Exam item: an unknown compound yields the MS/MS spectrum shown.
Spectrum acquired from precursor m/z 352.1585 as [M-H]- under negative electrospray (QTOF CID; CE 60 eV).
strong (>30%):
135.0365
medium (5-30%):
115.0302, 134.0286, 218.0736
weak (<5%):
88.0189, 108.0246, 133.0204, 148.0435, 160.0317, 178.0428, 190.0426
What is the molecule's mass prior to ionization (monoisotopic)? 353.1652
Deduce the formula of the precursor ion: C19H19FN5O-
Annotate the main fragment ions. 218.0736 C11H9FN3O-, 178.0428 C8H5FN3O-, 135.0365 C7H4FN2-, 134.0286 C7H3FN2-, 115.0302 C7H3N2-, 88.0189 C6H2N-
Write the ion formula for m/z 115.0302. C7H3N2-
Lost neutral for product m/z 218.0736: C8H10N2
Proposed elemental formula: C19H20FN5O
Sum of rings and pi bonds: 12
What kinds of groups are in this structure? amide; tertiary amine; benzene ring; pyridine; pyrrolidine; imidazole; aryl fluoride
Record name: 6-fluoro-N-{[(2R,3S)-1-methyl-2-(pyridin-3-yl)pyrrolidin-3-yl]methyl}-1H-1,3-benzodiazole-4-carboxamide
Resolved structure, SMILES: CN1CCC(CNC(=O)c2cc(F)cc3[nH]cnc23)C1c1cccnc1
